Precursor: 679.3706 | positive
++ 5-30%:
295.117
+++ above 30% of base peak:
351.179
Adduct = [2M+Na]+
Formula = C18H24N4O2
Fragments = 351.179 C18H24N4NaO2+; 295.117 C14H16N4NaO2+
Smiles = CC(C)(C)n1cc(C(=O)N2CCCC2COc2ccccc2)nn1
Instrument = Bruker timsTOF Pro 2
Collision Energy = 40 eV
Ccs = 268.6
